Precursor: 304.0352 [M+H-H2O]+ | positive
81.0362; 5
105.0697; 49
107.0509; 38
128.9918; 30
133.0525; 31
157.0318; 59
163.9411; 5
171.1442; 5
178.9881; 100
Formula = C13H11ClF3NO3
Groups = carboxylic acid, amide, benzene ring, trifluoromethyl, aryl chloride
Smiles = O=C(NC1CC(C(=O)O)C1)c1cc(Cl)cc(C(F)(F)F)c1
Instrument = Bruker timsTOF Pro 2
Collision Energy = 60 eV
Ccs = 170.7
